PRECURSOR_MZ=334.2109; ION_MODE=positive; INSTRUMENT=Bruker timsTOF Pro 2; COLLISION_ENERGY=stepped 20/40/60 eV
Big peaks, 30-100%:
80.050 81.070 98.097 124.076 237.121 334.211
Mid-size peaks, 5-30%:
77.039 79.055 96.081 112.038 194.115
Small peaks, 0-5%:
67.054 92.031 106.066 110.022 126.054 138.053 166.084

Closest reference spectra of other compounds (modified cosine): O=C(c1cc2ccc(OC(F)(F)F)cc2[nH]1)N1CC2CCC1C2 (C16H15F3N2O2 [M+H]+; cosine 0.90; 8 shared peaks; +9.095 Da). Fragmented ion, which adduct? [M+H]+. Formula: C16H26F3N3O. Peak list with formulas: 237.121 C10H16F3N2O+; 124.076 C7H10NO+; 98.097 C6H12N+; 81.070 C6H9+; 80.050 C5H6N+. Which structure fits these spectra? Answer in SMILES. O=C(NCCC1CCN(CC(F)(F)F)CC1)N1CC2CCC1C2.
